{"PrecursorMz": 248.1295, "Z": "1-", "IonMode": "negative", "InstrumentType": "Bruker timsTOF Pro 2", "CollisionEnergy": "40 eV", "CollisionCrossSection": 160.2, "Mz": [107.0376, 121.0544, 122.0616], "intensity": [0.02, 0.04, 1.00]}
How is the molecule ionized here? [M-H]-. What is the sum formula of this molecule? C14H19NO3. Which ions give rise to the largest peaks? 122.0616 C7H8NO-, 121.0544 C7H7NO-. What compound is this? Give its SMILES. Cc1cccc(NC(=O)CC2(O)CCCC2)c1O.
